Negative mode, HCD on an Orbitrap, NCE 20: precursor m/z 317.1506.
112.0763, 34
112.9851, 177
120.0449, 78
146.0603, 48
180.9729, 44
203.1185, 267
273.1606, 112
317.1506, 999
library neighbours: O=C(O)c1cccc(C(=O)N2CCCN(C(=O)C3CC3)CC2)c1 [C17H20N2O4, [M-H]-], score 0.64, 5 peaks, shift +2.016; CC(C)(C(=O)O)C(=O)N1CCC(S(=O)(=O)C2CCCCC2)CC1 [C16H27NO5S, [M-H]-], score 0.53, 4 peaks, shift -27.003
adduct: [M-H]-
neutral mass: 318.1580
formula: C17H22N2O4
precursor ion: C17H21N2O4-
smiles: CC(C)C(=O)N1CCCN(C(=O)c2cccc(C(=O)O)c2)CC1
